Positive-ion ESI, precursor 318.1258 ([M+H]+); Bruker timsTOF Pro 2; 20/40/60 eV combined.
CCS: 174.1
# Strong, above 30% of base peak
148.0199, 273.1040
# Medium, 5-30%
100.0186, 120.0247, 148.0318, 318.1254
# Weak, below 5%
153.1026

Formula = C16H16FN3O3
Smiles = N#Cc1cc(C(=O)N2CC3COCCC3(C(N)=O)C2)ccc1F
